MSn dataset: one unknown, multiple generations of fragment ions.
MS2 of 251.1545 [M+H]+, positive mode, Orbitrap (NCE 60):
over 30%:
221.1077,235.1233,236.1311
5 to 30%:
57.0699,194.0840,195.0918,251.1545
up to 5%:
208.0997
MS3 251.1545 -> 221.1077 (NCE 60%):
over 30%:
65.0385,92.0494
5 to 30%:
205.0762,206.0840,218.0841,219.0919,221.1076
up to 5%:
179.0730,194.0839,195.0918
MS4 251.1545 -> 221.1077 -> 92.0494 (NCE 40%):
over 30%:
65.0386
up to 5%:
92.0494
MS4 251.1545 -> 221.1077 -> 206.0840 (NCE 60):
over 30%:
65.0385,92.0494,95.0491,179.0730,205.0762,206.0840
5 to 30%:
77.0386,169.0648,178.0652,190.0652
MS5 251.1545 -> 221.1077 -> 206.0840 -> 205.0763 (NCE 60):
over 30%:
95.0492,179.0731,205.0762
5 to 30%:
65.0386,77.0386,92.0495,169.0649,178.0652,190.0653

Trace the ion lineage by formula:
C17H19N2+ -(C2H6)-> C15H13N2+ -(CH3)-> C14H10N2+ -(H)-> C14H9N2+
1. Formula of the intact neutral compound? C17H18N2
2. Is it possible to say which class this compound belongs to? Benzimidazoles / Phenylbenzimidazoles
3. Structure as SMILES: CC(C)(C)c1ccc(-c2nc3ccccc3[nH]2)cc1
